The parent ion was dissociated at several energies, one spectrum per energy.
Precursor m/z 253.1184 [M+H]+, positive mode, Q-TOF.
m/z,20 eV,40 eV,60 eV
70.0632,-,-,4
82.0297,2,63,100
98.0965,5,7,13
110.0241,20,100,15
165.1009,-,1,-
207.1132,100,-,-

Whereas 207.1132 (C11H15N2O2+) is the most intense fragment under gentle conditions, 82.0297 (C4H4NO+) prevails under harsh ones.
{"fragments": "207.1132 C11H15N2O2+; 110.0241 C5H4NO2+; 98.0965 C6H12N+; 82.0297 C4H4NO+", "formula": "C12H16N2O4", "smiles": "Cc1ncoc1C(=O)N1CCCC(C)C1C(=O)O"}
